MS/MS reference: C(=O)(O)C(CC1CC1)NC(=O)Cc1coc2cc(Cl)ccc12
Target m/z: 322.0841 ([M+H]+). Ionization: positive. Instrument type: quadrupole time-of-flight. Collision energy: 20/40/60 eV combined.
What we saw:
mz=322.084 int=30 / mz=276.079 int=26 / mz=220.016 int=6 / mz=165.011 int=100 / mz=137.016 int=8 / mz=130.087 int=30 / mz=102.047 int=22 / mz=101.039 int=17 / mz=84.081 int=54 / mz=67.055 int=7
